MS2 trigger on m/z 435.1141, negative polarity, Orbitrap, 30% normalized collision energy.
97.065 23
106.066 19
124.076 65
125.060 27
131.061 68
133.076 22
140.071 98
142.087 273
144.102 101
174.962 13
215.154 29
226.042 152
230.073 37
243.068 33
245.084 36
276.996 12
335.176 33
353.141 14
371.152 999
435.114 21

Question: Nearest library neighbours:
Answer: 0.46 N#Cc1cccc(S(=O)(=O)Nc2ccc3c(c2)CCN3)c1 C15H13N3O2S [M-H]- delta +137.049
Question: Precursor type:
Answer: [M-H]-
Question: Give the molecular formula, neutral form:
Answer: C21H25ClN2O4S
Question: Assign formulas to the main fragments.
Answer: 371.152 C21H24ClN2O2-; 226.042 C14H9ClN-; 142.087 C7H12NO2-
Question: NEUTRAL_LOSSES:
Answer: O2S (sulfur dioxide) to 371.152
Question: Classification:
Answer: Fatty acids and conjugates
Question: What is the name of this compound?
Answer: Tianeptine
Question: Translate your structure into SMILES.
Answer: CN1c2ccccc2C(NCCCCCCC(=O)O)c2ccc(Cl)cc2S1(=O)=O
